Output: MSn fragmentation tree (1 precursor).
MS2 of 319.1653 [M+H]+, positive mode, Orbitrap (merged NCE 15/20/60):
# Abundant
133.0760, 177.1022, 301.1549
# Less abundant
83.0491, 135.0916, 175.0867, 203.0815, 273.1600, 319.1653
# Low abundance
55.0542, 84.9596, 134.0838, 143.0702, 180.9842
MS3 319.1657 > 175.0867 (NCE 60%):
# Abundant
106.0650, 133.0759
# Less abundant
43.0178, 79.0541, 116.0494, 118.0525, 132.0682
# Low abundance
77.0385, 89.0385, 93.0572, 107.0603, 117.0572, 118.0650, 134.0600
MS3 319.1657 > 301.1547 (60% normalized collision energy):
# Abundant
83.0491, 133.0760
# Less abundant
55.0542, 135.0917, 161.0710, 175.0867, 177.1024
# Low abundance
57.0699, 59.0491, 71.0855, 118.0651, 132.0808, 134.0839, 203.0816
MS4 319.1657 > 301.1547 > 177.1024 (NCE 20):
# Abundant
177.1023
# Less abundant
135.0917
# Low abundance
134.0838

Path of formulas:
C17H23N2O4+ -(C7H12O3)-> C10H11N2O+
C17H23N2O4+ -(H2O)-> C17H21N2O3+ -(C7H8O2)-> C10H13N2O+
Q: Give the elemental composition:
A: C17H22N2O4
Q: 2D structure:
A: CC(=O)N1CCc2cc(NC(=O)CC(C)(C)CC(=O)O)ccc21
